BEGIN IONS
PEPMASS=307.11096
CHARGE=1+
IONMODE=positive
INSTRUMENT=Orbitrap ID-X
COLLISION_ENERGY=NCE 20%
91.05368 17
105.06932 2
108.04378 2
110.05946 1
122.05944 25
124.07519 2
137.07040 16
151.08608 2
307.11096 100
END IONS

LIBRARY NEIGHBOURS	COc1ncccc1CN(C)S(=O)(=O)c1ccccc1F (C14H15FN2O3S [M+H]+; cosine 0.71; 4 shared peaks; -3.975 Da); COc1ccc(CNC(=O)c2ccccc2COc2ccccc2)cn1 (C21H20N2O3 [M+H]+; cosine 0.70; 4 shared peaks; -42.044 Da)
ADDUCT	[M+H]+
NEUTRAL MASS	306.1038
FORMULA	C15H18N2O3S
PRECURSOR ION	C15H19N2O3S+
SMILES	COc1ncccc1CN(C)S(=O)(=O)Cc1ccccc1
NAME	N-[(2-METHOXYPYRIDIN-3-YL)METHYL]-N-METHYL-1-PHENYLMETHANESULFONAMIDE
